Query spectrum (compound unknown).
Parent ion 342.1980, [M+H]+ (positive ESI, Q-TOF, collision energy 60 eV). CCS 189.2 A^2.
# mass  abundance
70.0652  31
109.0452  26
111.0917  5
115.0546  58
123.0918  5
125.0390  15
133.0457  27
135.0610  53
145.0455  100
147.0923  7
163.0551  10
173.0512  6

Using [M+H]+, the arithmetic 342.1980 - 1.0073 gives 341.1907 Da for M.
Q: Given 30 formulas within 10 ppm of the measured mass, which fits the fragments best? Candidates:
C20H24FN3O +1.1 ppm, 100%
C17H25F2N3O2 -2.2 ppm, 62%
C12H23N9O3 -4.9 ppm, 63%
C13H21F2N9 +5.6 ppm, 91%
C17H28FN3OS -8.8 ppm, 62%
Formula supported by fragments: C20H24FN3O, +1.1 ppm, RDBE 10.
Consistent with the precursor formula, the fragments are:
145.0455 C10H6F+, loss of C10H19N3O
135.0610 C9H8F+, loss of C11H17N3O
133.0457 C9H6F+, loss of C11H19N3O
125.0390 C10H5+, loss of C10H20FN3O
115.0546 C9H7+, loss of C11H18FN3O
109.0452 C7H6F+, loss of C13H19N3O; fluorobenzyl
70.0652 C4H8N+, loss of C16H17FN2O; pyrrolinium (proline/pyrrolidine immonium)
Substructures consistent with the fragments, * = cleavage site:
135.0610 *C1CC1c1cccc(F)c1
133.0457 *C1CC1c1cccc(F)c1
115.0546 *c1cccc(C2CC2*)c1
109.0452 *C(*)c1cccc(F)c1
Result: 4-{1-[2-(3-fluorophenyl)cyclopropanecarbonyl]pyrrolidin-2-yl}-1,3,5-trimethyl-1H-pyrazole | C20H24FN3O | Cc1nn(C)c(C)c1C1CCCN1C(=O)C1CC1c1cccc(F)c1
